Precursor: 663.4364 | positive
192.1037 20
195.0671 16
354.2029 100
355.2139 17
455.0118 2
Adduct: [2M+H]+
Formula: C20H29NO3
Fragments: 192.1037 C11H14NO2+
Smiles: c1cc(OC)cc2c1CCC2C(=O)NCC1CCCOC1C(C)C
Instrument: Bruker timsTOF Pro 2
Collision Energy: 60 eV
Ccs: 256.4
